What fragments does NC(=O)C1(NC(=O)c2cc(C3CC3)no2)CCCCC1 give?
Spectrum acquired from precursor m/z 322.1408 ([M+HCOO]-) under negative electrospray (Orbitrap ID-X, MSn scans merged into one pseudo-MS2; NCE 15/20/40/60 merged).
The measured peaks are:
41.0030 / 19
41.9982 / 35
44.9976 / 4
167.0819 / 100
276.1340 / 51
